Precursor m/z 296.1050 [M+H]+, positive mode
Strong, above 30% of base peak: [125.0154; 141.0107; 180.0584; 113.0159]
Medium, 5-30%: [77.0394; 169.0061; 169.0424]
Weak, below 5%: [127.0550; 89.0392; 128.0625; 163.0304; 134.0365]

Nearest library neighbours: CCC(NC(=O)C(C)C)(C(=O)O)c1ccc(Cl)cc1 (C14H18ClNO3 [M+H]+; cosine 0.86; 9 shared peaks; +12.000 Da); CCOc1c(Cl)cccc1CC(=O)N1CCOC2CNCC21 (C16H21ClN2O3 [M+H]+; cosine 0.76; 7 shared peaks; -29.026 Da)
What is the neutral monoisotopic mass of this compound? 295.0975
Formula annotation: C15H18ClNO3
Ion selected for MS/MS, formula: C15H19ClNO3+
Annotate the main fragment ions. 180.0584 C10H11ClN+, 141.0107 C7H6ClO+, 125.0154 C7H6Cl+
Marker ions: 125.0154 = chlorobenzyl, 77.0394 = phenyl
What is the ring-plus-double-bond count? 7
Proposed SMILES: CCOC(=O)C(c1ccc(Cl)cc1)N(C(C)=O)C1CC1
Instrument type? Bruker timsTOF Pro 2
Energy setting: 40 eV
Collision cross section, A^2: 241.8
